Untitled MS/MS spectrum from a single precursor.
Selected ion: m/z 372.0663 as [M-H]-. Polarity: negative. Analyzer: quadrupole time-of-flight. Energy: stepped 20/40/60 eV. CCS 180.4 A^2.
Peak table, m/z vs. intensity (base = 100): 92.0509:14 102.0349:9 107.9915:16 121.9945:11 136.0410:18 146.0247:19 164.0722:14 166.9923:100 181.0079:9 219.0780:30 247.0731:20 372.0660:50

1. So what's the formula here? C17H15N3O5S
2. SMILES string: CCOC(=O)c1ccccc1NC(=O)Cn1c(-c2cccs2)noc1=O
